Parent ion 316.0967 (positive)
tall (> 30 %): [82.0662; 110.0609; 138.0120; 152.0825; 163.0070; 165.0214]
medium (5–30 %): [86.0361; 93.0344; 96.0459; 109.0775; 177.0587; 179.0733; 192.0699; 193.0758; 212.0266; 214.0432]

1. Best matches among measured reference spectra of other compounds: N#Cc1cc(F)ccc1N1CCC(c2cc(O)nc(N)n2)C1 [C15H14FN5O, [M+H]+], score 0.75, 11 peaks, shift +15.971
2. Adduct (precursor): [M+H]+
3. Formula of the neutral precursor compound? C15H14ClN5O
4. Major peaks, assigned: 165.0214 C8H6ClN2+; 163.0070 C8H4ClN2+; 152.0825 C7H10N3O+
5. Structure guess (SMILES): N#Cc1cc(Cl)ccc1N1CCC(c2cc(O)nc(N)n2)C1
6. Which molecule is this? 2-[3-(2-amino-6-hydroxypyrimidin-4-yl)pyrrolidin-1-yl]-5-chlorobenzonitrile
7. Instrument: Bruker timsTOF Pro 2
8. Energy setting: 60 eV
9. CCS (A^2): 167.8
